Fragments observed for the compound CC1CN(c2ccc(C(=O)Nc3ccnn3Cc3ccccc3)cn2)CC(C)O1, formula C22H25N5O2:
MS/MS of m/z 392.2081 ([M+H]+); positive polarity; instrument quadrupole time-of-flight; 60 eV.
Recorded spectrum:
Large (> 30 %): 91.055 [C7H7+],134.085 [C8H10N2+],219.114 [C12H15N2O2+]
Medium (5–30 %): 78.034 [C5H4N+],106.066,119.061 [C7H7N2+],133.077 [C8H9N2+],161.072 [C9H9N2O+]
Collision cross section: 208.7
